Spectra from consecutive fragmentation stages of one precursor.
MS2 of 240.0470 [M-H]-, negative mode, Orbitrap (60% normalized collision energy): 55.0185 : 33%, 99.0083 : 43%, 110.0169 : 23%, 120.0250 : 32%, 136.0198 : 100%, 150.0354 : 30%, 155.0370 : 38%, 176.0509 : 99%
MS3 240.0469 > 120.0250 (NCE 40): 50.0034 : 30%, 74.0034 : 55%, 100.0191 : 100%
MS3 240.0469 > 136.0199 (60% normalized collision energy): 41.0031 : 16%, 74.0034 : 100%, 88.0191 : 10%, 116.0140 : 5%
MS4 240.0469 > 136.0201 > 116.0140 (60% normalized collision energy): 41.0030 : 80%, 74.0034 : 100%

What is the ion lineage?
C11H8F2NO3- -(C4H5FO3)-> C7H3FN-
C11H8F2NO3- -(C4H5FO2)-> C7H3FNO- -(FH)-> C7H2NO-
Assigned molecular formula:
C11H9F2NO3
Name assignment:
1-(2,6-difluorophenyl)-5-oxopyrrolidine-3-carboxylic acid
Canonical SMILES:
C1(=O)CC(C(=O)O)CN1c1c(F)cccc1F
